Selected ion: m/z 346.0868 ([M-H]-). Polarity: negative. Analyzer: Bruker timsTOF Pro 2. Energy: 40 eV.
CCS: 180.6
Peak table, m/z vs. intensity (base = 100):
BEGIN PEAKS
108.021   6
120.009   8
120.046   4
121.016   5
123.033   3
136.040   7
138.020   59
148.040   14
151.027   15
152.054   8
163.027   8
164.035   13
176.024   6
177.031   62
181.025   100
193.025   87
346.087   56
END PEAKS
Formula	C16H17N3O4S
Smiles	c1cc(C(=O)NCCc2nc3c(s2)CCCC3)cc(O)c1[N+](=O)[O-]
